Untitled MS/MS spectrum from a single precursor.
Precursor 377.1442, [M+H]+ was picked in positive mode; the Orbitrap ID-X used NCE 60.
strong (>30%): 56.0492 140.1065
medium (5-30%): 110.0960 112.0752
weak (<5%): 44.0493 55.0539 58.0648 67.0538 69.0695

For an [M+H]+ ion, the uncharged species has mass 377.1442 - 1.0073 = 376.1369 Da.
Mass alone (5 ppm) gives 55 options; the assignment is C18H21FN4O2S, error 0.0 ppm, RDBE 10.
Which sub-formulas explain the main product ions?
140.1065 C8H14NO+, loss of C10H8FN3OS
112.0752 C6H10NO+, loss of C12H12FN3OS
110.0960 C7H12N+, loss of C11H10FN3O2S
56.0492 C3H6N+, loss of C15H16FN3O2S
55.0539 C4H7+, loss of C14H15FN4O2S
The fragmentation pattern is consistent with c1(CN2CCOC3(CCC3)C2)nnc(C(=O)NCc2ccc(F)cc2)s1, formula C18H21FN4O2S.
